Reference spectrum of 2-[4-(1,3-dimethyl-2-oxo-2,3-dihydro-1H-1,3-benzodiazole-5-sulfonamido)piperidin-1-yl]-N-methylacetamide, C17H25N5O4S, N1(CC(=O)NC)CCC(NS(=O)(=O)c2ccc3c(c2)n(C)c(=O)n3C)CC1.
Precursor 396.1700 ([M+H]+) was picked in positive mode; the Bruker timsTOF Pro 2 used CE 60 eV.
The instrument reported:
161.072[100] <C9H9N2O+>
177.066[30]
96.081[26] <C6H10N+>
133.077[23] <C8H9N2+>
149.072[13] <C8H9N2O+>
118.053[9] <C7H6N2+>
92.050[9] <C6H6N+>
84.081[8] <C5H10N+>
111.093[4] <C6H11N2+>
106.066[3] <C7H8N+>
124.076[3] <C7H10NO+>
Ion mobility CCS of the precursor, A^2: 200.3
